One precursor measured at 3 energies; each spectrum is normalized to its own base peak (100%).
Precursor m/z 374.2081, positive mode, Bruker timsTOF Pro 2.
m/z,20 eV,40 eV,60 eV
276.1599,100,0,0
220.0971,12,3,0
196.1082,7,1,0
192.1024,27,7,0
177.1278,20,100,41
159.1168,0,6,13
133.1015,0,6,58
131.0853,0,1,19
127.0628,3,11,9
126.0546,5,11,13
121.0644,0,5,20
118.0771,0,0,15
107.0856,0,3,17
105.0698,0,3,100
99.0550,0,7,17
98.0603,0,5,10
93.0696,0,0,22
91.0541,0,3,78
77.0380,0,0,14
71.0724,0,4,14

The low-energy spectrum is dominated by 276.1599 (C16H22NO3+), the high-energy spectrum by 105.0698 (C8H9+).
{"adduct": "[M+H]+", "formula": "C20H27N3O4", "smiles": "Cc1cc(NC(=O)CN(C)C(=O)C(C)Oc2ccc(C(C)(C)C)cc2)no1"}
